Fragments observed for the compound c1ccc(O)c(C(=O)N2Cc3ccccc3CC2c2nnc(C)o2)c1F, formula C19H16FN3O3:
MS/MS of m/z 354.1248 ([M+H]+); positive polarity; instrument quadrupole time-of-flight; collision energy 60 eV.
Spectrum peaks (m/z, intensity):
  Ion m/z      Int.
-------------------
   83.030        69
   85.040        37
  103.055        31
  105.071        95
  115.055       140
  117.058       166
  130.066       904
  132.081      1000
  139.020       232
Ion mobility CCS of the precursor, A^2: 175.8
